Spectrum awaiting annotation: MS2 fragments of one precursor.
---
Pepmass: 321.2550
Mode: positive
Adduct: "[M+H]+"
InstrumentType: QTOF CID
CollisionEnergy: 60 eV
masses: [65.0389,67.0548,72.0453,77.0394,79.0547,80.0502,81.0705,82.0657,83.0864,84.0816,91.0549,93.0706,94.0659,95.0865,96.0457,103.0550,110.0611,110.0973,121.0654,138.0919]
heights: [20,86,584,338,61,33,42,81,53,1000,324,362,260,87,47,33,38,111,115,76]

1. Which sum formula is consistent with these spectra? C19H32N2O2
2. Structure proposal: NC1C2CCC(C2)C1C(=O)N1CCC(OCC2CCCC2)CC1
